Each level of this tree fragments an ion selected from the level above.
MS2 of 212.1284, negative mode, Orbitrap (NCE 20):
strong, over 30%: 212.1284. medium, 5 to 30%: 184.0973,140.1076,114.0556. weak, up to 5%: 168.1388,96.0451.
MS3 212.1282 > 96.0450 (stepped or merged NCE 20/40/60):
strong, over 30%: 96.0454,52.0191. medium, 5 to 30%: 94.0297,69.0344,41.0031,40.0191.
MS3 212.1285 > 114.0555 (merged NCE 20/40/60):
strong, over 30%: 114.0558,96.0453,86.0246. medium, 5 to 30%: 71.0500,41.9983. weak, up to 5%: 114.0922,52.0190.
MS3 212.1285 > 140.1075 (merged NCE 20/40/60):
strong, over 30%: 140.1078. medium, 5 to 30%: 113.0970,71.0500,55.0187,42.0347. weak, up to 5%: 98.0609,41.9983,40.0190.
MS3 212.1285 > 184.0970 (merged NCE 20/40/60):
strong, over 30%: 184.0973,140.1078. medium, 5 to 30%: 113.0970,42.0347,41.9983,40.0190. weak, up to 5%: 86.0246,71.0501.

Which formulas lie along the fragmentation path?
C11H18NO3- -(C6H12O2)-> C5H6NO-
C11H18NO3- -(C6H10O)-> C5H8NO2-
C11H18NO3- -(C3H4O2)-> C8H14NO-
C11H18NO3- -(C2H4)-> C9H14NO3-
adduct	[M-H]-
formula	C11H19NO3
name	1-(2,3-dimethylbutanamido)cyclobutane-1-carboxylic acid
smiles	CC(C)C(C)C(=O)NC1(C(=O)O)CCC1
